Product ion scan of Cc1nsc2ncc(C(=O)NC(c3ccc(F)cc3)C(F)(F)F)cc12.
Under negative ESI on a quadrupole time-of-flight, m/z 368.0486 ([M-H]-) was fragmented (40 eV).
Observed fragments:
{328.037, 1000};{308.031, 978};{301.026, 890};{247.056, 873};{327.029, 826};{280.036, 804};{253.024, 617};{180.028, 615}
CCS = 179.9
